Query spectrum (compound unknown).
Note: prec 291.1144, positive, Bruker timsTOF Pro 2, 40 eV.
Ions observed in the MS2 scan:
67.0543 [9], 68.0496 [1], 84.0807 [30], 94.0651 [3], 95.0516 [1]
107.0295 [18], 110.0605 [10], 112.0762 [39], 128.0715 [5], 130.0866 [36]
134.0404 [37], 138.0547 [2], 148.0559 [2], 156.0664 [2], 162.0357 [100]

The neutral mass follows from [M+H]+ as 291.1144 - 1.0073 = 290.1071 Da.
Even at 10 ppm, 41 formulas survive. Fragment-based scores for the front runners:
C15H15FN2O3 +1.6 ppm, 100%
C18H14N2O2 +5.5 ppm, 80%
C8H12F2N8O2 +6.9 ppm, 100%
C10H18N4O4S +7.7 ppm, 100%
Tied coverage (C15H15FN2O3 / C8H12F2N8O2). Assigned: C15H15FN2O3 | +1.6 ppm | RDBE 9
Interpretation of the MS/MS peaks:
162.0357 C9H5FNO+, loss of C6H11NO2
134.0404 C8H5FN+, loss of C7H11NO3
130.0866 C6H12NO2+, loss of C9H4FNO
112.0762 C6H10NO+, loss of C9H6FNO2
110.0605 C6H8NO+, loss of C9H8FNO2
84.0807 C5H10N+, loss of C10H6FNO3; tetrahydropyridinium (piperidine type)
67.0543 C5H7+, loss of C10H9FN2O3
Bond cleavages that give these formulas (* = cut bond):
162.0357 *C(=O)c1cc2cc(F)ccc2[nH]1
134.0404 *c1cc2cc(F)ccc2[nH]1
130.0866 *N1CCC(C(=O)O)CC1
84.0807 *C1CCN(*)CC1
Record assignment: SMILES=O=C(O)C1CCN(C(=O)c2cc3cc(F)ccc3[nH]2)CC1; formula=C15H15FN2O3
